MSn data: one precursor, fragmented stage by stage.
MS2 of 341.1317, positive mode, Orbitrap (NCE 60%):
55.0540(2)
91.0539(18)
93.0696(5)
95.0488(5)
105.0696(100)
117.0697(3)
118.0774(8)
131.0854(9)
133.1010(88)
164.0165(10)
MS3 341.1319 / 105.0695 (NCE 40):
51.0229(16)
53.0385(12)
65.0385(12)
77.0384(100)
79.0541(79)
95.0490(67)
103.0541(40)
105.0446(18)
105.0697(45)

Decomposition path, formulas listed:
C19H21N2O2S+, minus C11H12N2O2S gives C8H9+
Question: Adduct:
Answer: [M+H]+
Question: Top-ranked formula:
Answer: C19H20N2O2S
Question: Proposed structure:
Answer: CC(C)c1ccc(CNC(=O)CSc2nc3ccccc3o2)cc1
